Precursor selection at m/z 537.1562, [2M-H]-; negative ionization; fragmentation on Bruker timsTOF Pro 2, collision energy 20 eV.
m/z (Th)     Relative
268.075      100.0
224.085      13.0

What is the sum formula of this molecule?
C13H16ClNO3
Structure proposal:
CC(C)(C)C(=O)NCc1ccc(Cl)c(C(=O)O)c1
